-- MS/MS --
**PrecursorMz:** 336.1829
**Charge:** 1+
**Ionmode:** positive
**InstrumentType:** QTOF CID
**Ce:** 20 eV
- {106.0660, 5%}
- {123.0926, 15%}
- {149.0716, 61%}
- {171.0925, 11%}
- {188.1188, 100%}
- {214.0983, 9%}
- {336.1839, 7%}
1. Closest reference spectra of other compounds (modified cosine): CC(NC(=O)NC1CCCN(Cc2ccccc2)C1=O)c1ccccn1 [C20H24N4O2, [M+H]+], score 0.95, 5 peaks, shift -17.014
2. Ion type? [M+H]+
3. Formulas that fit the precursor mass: C19H21N5O (+3.0 ppm), C11H22F5N5O (+3.5 ppm), C11H25N7O3S (+5.0 ppm), C15H27ClFN3O2 (-5.8 ppm); 25 CHNOPSFCl formulas within 10 ppm
4. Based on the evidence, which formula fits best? C19H21N5O
5. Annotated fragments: 214.0983 C12H12N3O+; 188.1188 C11H14N3+; 171.0925 C11H11N2+; 149.0716 C8H9N2O+; 123.0926 C7H11N2+
6. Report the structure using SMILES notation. O=C(NCCc1ccccn1)NCCc1ccn(-c2ccccc2)n1
